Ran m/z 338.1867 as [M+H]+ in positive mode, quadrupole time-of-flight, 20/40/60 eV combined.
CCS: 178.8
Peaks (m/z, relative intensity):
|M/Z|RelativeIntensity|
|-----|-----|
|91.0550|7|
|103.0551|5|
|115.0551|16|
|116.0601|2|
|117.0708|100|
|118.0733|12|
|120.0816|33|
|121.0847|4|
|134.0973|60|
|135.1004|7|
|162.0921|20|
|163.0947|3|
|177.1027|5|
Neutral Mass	337.1790
Precursor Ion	C20H24N3O2+
Fragments	162.0921 C10H12NO+; 134.0973 C9H12N+; 120.0816 C8H10N+; 117.0708 C9H9+; 115.0551 C9H7+
Diagnostic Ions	91.0550 = benzyl/tropylium
Formula	C20H23N3O2
Rdbe	11
Groups	amide, urea, benzene ring
Smiles	CC(=O)Nc1cccc(C(C)NC(=O)NC2Cc3ccccc3C2)c1
